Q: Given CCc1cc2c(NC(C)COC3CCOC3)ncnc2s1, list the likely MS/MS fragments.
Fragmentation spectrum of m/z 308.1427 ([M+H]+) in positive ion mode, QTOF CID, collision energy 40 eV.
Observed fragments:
138.038 29
163.033 166 C8H7N2S+
164.034 130
165.037 144
178.052 32
179.058 211
180.059 748 C8H10N3S+
190.044 32 C9H8N3S+
193.078 94
205.068 233
220.091 999 C11H14N3S+
238.102 97 C11H16N3OS+
308.143 48 C15H22N3O2S+
